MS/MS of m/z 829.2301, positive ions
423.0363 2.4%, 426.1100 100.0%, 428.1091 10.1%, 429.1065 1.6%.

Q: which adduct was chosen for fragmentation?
[2M+Na]+
Formula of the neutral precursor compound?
C19H21N3O5S
Which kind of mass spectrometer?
Bruker timsTOF Pro 2
CE:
40 eV
Collision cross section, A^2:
263.1
